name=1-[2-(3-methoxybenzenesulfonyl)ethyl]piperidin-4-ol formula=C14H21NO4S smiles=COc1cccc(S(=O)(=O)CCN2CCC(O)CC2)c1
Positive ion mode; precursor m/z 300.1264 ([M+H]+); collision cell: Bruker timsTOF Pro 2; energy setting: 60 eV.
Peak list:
(68.050,177); (71.050,125); (77.039,321); (82.065,478); (83.073,307); (84.081,133); (92.026,247); (96.081,461); (107.050,151); (110.097,248); (114.092,1000); (128.109,134)
